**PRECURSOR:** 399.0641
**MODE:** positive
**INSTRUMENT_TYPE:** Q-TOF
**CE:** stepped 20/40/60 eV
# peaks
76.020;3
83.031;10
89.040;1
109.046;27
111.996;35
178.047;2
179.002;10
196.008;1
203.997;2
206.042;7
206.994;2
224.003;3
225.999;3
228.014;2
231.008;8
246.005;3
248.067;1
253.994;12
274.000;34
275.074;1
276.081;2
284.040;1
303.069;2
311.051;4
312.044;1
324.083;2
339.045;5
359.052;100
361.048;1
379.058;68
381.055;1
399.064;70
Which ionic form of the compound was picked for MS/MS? [M+H]+
Mass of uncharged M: 398.0558
Candidate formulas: C12H19F4O6PS (-2.0 ppm), C17H11ClF4N4O (+2.7 ppm), C18H14F4N2S2 (+8.5 ppm); 246 CHNOPSFCl formulas within 10 ppm
Suggest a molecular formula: C17H11ClF4N4O
What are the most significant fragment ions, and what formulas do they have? 379.058 C17H11ClF3N4O+; 359.052 C17H10ClF2N4O+; 339.045 C17H9ClFN4O+; 274.000 C10H4ClF3N3O+; 253.994 C10H3ClF2N3O+
Which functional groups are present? amide; benzene ring; pyridine; pyrazole; trifluoromethyl; aryl fluoride; aryl chloride
Give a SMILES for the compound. Cc1cc(F)cc(NC(=O)c2cnn(-c3ncccc3Cl)c2C(F)(F)F)c1
Any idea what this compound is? 1-(3-chloropyridin-2-yl)-N-(3-fluoro-5-methylphenyl)-5-(trifluoromethyl)-1H-pyrazole-4-carboxamide
